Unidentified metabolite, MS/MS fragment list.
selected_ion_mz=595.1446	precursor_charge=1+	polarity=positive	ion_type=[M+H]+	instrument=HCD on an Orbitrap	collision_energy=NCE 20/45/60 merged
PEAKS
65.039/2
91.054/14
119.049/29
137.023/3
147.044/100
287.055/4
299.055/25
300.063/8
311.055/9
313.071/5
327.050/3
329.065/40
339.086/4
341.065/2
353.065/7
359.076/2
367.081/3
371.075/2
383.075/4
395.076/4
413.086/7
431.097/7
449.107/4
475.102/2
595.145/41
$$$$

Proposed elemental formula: C30H26O13
Which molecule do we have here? Orientin-2''-O-p-trans-coumarate
Tentative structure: O=C(C=Cc1ccc(O)cc1)OC1C(c2c(O)cc(O)c3c(=O)cc(-c4ccc(O)c(O)c4)oc23)OC(CO)C(O)C1O
Natural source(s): Trigonella foenum-graecum
